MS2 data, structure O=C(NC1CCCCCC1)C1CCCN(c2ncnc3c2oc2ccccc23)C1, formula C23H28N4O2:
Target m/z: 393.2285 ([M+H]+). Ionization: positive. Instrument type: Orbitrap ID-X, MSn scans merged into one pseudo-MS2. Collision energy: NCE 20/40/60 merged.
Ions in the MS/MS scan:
abundant [30-100%]: [393.2278; 252.1130; 187.0501; 280.1080]
less abundant [5-30%]: [297.1345; 169.0395; 279.1240; 114.0337]
